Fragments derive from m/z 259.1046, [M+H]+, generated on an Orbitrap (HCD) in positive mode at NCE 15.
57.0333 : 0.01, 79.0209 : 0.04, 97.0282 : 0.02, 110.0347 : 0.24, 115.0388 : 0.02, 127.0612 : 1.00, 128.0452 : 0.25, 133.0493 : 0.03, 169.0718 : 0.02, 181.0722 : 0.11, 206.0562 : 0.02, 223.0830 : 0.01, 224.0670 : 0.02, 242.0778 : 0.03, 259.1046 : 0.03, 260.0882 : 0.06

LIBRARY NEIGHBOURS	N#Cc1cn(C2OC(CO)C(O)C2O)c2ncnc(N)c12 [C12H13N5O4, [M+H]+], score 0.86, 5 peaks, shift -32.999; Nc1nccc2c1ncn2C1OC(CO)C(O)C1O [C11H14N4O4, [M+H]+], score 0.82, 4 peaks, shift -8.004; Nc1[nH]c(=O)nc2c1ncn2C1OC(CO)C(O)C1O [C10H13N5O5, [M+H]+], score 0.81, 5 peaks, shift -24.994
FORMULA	C9H14N4O5
FRAGMENTS	181.0722 C7H9N4O2+, 127.0612 C4H7N4O+, 110.0347 C4H4N3O+
CLASS	Nucleosides, nucleotides, and analogues / Imidazole ribonucleosides and ribonucleotides
NP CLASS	Carbohydrates / Nucleosides
SMILES	C(N)(=O)c1ncn(C2OC(CO)C(O)C2O)c1N
NAME	Acadesine
